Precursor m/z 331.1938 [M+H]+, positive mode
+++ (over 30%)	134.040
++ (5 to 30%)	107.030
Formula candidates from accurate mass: C18H23FN4O (+2.8 ppm), C13H23F5N4 (+6.8 ppm), C15H27FN4OS (-7.4 ppm), C12H28ClFN4O3 (+9.5 ppm); 28 CHNOPSFCl formulas within 10 ppm. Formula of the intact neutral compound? C18H23FN4O. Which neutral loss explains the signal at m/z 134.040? C10H19N3O. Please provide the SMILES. N#Cc1ccc(CN2CCC(N3CCCC3C(N)=O)CC2)c(F)c1. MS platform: Bruker timsTOF Pro 2. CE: 60 eV. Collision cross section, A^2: 175.8.
